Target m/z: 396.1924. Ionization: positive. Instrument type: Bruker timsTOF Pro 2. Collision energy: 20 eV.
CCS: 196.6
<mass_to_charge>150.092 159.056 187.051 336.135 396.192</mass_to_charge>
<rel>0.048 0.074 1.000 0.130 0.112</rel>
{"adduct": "[M+H]+", "candidate_formulas": "C22H25N3O4 (+1.6 ppm), C16H27F2N3O6 (-4.2 ppm), C17H31F2N3OS2 (-6.4 ppm), C20H24F3N3O2 (+7.7 ppm), C19H27ClFN5O (-9.3 ppm); 83 CHNOPSFCl formulas within 10 ppm", "formula": "C22H25N3O4", "groups": "amide; methoxy; benzene ring; pyrimidine", "smiles": "COc1ccccc1C(CNC(=O)Cn1cnc2ccccc2c1=O)OC(C)C"}
